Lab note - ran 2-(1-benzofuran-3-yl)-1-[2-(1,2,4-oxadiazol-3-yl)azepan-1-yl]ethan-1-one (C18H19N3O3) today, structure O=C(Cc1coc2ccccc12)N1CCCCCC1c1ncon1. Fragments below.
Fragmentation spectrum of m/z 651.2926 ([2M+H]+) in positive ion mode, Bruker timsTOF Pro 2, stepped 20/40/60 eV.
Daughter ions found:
<productMz>98.098 168.114 168.990 326.149</productMz>
<I>14 25 14 100</I>
<label>"C6H12N+" "C8H14N3O+" "" "C18H20N3O3+"</label>
Collision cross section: 230.5
